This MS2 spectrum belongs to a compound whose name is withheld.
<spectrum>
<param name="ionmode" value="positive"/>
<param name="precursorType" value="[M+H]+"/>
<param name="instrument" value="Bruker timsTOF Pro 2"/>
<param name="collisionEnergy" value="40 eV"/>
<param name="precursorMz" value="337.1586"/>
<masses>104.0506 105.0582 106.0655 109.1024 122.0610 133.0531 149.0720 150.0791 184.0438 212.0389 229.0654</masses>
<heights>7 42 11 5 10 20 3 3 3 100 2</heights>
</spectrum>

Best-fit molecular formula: C17H24N2O3S
Annotated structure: Cc1ccc(C(=O)NC2CC23CCCCC3)cc1NS(C)(=O)=O
Proper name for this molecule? 3-methanesulfonamido-4-methyl-N-{spiro[2.5]octan-1-yl}benzamide
